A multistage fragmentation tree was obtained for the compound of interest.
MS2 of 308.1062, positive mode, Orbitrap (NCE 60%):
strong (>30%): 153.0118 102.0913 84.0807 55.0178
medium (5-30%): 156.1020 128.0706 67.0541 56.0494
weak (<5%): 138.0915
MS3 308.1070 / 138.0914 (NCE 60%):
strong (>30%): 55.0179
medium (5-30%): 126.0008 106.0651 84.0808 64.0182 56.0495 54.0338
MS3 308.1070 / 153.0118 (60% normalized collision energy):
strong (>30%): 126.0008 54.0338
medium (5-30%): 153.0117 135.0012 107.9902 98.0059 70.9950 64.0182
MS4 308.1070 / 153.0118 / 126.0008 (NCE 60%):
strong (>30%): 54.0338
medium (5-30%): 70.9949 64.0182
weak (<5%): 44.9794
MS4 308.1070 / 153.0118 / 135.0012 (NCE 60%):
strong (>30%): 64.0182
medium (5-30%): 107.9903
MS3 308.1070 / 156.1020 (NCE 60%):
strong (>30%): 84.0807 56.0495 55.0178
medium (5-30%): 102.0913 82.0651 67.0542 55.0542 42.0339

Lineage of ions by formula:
C14H18N3O3S+, minus C6H6N2O2S gives C8H12NO+
C14H18N3O3S+, minus C8H13NO2 gives C6H5N2OS+, minus CHN gives C5H4NOS+
C14H18N3O3S+, minus C8H13NO2 gives C6H5N2OS+, minus H2O gives C6H3N2S+
C14H18N3O3S+, minus C6H4N2OS gives C8H14NO2+
adduct: [M+H]+
formula: C14H17N3O3S
smiles: O=C(CCn1cnc2sccc2c1=O)N1CCC(CO)C1
